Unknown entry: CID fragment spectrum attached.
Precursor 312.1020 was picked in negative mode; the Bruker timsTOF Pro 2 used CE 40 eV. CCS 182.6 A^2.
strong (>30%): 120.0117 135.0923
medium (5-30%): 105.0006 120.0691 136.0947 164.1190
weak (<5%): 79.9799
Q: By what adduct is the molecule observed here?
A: [M-H]-
Q: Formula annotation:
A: C13H19N3O4S
Q: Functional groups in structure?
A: carboxylic acid, sulfonamide, piperidine, imidazole
Q: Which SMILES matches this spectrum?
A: Cc1nc(C2CCN(S(=O)(=O)C3CC3)CC2)[nH]c1C(=O)O
